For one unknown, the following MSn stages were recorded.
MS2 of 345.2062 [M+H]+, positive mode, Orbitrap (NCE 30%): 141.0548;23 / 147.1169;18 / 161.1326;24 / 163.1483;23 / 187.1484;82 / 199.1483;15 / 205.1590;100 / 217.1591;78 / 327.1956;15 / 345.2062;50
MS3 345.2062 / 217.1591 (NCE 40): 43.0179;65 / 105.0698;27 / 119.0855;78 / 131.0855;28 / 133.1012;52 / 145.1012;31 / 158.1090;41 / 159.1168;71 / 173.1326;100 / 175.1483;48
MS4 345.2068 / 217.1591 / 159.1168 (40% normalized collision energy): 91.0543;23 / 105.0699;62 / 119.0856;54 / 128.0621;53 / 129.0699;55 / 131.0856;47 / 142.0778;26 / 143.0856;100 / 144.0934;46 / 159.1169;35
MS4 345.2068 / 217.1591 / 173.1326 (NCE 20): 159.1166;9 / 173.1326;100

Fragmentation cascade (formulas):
C21H29O4+, minus C6H8O3 gives C15H21O+, minus C3H6O gives C12H15+
C21H29O4+, minus C6H8O3 gives C15H21O+, minus C2H4O gives C13H17+
Composition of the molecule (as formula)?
C21H28O4
Compound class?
Naphthopyrans
Candidate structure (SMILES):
CC1CC(=O)C2=C(O1)OC1(C)CCC3C(C)(C)C=CC(=O)C3(C)C1C2
